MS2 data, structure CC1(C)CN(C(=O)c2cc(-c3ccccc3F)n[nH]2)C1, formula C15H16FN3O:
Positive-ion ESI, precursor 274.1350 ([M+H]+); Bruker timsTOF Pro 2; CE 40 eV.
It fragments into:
189.047 100 C10H6FN2O+
134.041 22
133.046 6
